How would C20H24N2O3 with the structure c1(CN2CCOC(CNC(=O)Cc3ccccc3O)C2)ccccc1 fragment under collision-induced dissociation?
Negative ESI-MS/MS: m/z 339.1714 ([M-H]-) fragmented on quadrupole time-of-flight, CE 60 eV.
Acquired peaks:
STRONG (above 30% of base peak): m/z 107.0505 [C7H7O-]
MEDIUM (5-30%): m/z 106.0425 [C7H6O-]	133.0298 [C8H5O2-]
WEAK (below 5%): m/z 77.0404 [C6H5-]
Collision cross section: 182.7
